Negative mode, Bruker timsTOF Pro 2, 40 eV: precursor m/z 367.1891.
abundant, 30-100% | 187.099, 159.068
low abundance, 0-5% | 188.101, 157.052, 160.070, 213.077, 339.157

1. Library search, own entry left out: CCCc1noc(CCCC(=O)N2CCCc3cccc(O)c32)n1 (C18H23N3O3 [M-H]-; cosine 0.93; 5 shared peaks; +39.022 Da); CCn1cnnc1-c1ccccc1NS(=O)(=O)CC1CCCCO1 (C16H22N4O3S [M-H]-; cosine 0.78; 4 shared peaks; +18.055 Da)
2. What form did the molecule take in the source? [M-H]-
3. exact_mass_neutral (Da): 368.1961
4. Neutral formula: C19H24N6O2
5. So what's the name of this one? N-{3-cyclobutyl-[1,2,4]triazolo[4,3-a]pyridin-6-yl}-4-(3-propyl-1,2,4-oxadiazol-5-yl)butanamide
6. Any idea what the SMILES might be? n1nc2ccc(NC(=O)CCCc3nc(CCC)no3)cn2c1C1CCC1
